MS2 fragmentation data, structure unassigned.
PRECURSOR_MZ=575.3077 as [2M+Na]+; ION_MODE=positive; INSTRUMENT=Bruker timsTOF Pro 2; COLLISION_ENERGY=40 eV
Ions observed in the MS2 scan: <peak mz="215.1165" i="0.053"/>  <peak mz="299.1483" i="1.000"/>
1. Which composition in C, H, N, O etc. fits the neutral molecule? C14H20N4O2
2. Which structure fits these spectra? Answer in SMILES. Cc1nc(C2(NC(=O)NC3C=CCCC3)CCC2)no1
